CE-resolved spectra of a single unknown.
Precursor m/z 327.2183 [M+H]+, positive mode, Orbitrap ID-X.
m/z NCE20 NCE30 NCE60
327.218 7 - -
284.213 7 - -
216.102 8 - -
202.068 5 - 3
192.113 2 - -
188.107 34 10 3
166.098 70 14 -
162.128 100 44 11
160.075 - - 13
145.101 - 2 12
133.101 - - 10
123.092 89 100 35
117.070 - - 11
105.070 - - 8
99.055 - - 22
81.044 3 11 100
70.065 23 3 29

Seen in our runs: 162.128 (C11H16N+) tops the low-energy scan, 81.044 (C4H5N2+) tops the high-energy scan.
Question: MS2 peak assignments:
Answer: 188.107 C12H14NO+; 166.098 C8H12N3O+; 162.128 C11H16N+; 160.075 C10H10NO+; 145.101 C11H13+; 133.101 C10H13+; 123.092 C7H11N2+; 117.070 C9H9+
Question: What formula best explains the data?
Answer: C19H26N4O
Question: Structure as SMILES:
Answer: CCc1ccc2c(c1)CCN(C(=O)NCc1ccn(C(C)C)n1)C2
